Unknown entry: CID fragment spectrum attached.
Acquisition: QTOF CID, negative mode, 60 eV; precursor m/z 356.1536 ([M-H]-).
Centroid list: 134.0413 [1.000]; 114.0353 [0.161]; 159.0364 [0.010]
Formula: C18H20FN5O2
Smiles: Cn1cnnc1C1CC(O)C(CNC(=O)c2cc3cc(F)ccc3[nH]2)C1
